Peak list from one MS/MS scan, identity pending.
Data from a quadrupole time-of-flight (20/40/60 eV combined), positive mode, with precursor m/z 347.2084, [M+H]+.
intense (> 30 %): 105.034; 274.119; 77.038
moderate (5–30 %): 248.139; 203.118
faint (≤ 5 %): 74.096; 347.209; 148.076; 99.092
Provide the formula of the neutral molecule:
C18H26N4O3
Structure, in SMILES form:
CC(C)(C)NC(=O)NC(=O)CN1CCN(C(=O)c2ccccc2)CC1
